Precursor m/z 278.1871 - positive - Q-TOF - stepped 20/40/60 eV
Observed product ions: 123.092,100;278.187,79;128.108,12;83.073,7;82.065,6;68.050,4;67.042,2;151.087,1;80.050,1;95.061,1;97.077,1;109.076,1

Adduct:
[M+H]+
What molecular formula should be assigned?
C15H23N3O2
Best-matching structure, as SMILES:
Cc1n[nH]c(C)c1C(C)C(=O)N1CCOC2CCCC21
